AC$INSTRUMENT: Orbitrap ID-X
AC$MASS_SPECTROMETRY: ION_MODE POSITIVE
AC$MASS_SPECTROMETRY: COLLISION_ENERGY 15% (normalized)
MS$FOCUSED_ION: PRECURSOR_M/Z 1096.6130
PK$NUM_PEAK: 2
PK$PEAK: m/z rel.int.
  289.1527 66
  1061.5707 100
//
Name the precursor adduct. [M+NH4]+
Formula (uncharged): C51H82N8O17
Biosynthetic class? Amino acids and Peptides > Oligopeptides
Give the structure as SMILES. CCC(C)CC(C)CCCCCCCCC(=O)NC1CC(O)C(O)NC(=O)C2C(O)C(C)CN2C(=O)C(C(O)CC(N)=O)NC(=O)C(C(O)C(O)c2ccc(O)cc2)NC(=O)C2CC(O)CN2C(=O)C(C(C)O)NC1=O
Molecule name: Pneumocandin A0
